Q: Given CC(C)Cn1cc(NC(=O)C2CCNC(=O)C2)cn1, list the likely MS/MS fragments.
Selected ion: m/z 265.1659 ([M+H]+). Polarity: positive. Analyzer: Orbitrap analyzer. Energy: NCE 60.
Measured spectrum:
intense (> 30 %) at m/z 55.0179 [C3H3O+] / 55.0543 [C4H7+] / 57.0700 [C4H9+] / 70.0652 [C4H8N+] / 84.0558 [C3H6N3+] / 98.0603 [C5H8NO+].
moderate (5–30 %) at m/z 41.0387 [C3H5+] / 57.0448 / 69.0336 [C4H5O+] / 80.0496 [C5H6N+] / 110.0352 [C4H4N3O+] / 126.0553 [C6H8NO2+] / 140.1187.
